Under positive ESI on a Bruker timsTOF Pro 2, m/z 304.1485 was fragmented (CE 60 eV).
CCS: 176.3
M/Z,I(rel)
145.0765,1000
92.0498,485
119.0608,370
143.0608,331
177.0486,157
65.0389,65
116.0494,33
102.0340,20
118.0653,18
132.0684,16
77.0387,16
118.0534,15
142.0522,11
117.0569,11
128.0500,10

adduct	[M+H]+
formula	C16H21N3OS
smiles	C1CCC(NC(=O)CSC(C)c2nc3ccccc3[nH]2)C1
